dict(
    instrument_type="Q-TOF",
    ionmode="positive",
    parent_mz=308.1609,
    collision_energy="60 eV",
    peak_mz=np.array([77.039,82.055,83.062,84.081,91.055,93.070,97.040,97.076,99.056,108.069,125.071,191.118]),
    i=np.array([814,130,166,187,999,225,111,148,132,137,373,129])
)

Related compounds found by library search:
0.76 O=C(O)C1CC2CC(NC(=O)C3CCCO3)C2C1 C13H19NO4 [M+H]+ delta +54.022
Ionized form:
[M+H]+
What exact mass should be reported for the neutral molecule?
307.1532
Candidate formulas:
C15H21N3O4 (+1.4 ppm), C8H18F5N7 (-2.5 ppm), C14H24F2NO2P (+7.7 ppm); 21 CHNOPSFCl formulas within 10 ppm
Formula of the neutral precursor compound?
C15H21N3O4
Looking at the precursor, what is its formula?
C15H22N3O4+
Anyone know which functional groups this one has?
amide, piperidine
SMILES:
O=C(N1CCC(c2n[nH]c(=O)o2)CC1)C12CCCC1OCC2
